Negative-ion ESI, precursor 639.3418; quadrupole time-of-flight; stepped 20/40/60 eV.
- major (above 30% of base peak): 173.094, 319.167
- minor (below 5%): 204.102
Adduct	[2M-H]-
Formula	C17H24N2O4
Fragments	319.167 C17H23N2O4-; 173.094 C7H13N2O3-
Smiles	N(C)(CC(=O)O)C1CN(C(=O)Cc2cc(C)ccc2C)CC1O
